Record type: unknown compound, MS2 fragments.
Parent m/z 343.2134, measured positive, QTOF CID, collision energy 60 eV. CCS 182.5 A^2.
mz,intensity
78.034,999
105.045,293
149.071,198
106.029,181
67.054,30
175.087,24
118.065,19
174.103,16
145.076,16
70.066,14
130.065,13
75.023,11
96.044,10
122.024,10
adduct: [M+H]+
formula: C19H26N4O2
smiles: O=C(c1ccccn1)N1CCN(C(=O)NCCC2=CCCCC2)CC1
